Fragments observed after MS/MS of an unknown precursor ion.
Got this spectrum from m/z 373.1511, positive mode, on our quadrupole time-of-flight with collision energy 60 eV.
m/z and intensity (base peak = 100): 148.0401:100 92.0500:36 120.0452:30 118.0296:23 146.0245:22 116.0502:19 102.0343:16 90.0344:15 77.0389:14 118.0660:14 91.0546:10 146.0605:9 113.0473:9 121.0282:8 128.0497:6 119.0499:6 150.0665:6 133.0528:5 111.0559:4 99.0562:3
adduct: [M+H]+
neutral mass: 372.1434
precursor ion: C18H21N4O5+
fragments: 148.0401 C8H6NO2+, 120.0452 C7H6NO+, 92.0500 C6H6N+
diagnostic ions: 77.0389 = phenyl
formula: C18H20N4O5
rdbe: 11
groups: amide; nitrile; benzene ring
smiles: CCOc1cc(C#N)ccc1OCC(=O)N(C)CC(=O)Nc1cc(C)on1
